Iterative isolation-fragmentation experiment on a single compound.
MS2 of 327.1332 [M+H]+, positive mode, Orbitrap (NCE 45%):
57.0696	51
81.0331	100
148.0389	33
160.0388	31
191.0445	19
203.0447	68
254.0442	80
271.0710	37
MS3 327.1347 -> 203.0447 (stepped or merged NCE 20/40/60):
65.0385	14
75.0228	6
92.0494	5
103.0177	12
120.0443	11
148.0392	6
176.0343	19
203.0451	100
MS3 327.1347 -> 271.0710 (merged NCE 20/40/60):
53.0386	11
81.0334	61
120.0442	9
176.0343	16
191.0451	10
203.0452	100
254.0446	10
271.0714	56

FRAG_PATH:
C18H19N2O4+ -(C8H12O)-> C10H7N2O3+
C18H19N2O4+ -(C4H8)-> C14H11N2O4+
- Proposed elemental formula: C18H18N2O4
- SMILES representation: c1(C(=O)NCC(C)C)ccc2c(c1)C(=O)N(Cc1ccco1)C2=O
